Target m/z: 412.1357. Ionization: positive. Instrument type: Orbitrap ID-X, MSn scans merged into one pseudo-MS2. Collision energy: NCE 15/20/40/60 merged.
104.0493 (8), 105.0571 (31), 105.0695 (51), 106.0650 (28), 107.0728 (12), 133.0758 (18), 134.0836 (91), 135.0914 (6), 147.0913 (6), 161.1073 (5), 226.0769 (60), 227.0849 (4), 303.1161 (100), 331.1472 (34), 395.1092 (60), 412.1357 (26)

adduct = [M+NH4]+
formula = C18H22N2O4S2
smiles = c1cccc(CCS(=O)(=O)Nc2cc(N3CCCS3(=O)=O)ccc2C)c1
